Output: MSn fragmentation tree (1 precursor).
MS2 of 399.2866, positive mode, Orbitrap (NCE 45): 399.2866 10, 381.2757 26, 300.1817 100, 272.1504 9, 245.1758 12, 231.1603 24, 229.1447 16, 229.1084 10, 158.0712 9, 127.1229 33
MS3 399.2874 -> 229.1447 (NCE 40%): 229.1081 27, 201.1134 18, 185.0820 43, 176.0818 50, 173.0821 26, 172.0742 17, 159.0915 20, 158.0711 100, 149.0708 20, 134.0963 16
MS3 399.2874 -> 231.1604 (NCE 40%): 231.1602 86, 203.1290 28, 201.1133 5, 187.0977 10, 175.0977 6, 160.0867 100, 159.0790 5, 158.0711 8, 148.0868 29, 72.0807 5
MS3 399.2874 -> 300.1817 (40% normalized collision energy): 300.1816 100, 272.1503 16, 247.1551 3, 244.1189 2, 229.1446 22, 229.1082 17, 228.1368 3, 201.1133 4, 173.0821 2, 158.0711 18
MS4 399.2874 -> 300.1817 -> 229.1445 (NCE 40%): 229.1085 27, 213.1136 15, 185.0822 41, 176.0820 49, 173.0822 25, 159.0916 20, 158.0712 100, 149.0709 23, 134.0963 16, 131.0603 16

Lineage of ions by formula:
C22H35N6O+ -(C9H18N2O)-> C13H17N4+
C22H35N6O+ -(C9H16N2O)-> C13H19N4+
C22H35N6O+ -(C6H13N)-> C16H22N5O+ -(C3H5NO)-> C13H17N4+
Which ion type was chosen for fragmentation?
[M+H]+
Empirical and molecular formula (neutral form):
C22H34N6O
Connectivity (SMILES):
CCN(CC)c1nc(C(=O)N2CCN(CC(C)C)CC2)nc2nc(C)cc(C)c12
Give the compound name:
N,N-DIETHYL-5,7-DIMETHYL-2-[4-(2-METHYLPROPYL)PIPERAZINE-1-CARBONYL]PYRIDO[2,3-D]PYRIMIDIN-4-AMINE
